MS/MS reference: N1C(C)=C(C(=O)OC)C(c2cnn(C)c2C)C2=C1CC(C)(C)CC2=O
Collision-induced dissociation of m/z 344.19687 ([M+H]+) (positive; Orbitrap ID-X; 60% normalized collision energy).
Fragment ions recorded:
97.07605 30 C5H9N2+
149.04732 6 C8H7NO2+
160.03948 9 C9H6NO2+
164.07084 15 C9H10NO2+
188.10727 29 C12H14NO+
192.06573 43 C10H10NO3+
216.10228 41 C13H14NO2+
248.12847 100 C14H18NO3+
